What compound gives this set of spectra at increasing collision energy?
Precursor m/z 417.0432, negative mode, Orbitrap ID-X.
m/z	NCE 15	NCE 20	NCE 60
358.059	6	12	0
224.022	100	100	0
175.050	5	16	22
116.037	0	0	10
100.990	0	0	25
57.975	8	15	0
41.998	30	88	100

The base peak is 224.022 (C9H7ClN3O2-) when the collision energy is low and 41.998 (CNO-) when it is high.
Adduct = [M-H]-
Formula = C18H15ClN4O4S
Class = N-phenylthioureas
Smiles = n1cc(Cl)cn1Cc1ccc(C(=O)NC(=S)Nc2ccc(C(=O)OC)cc2)o1
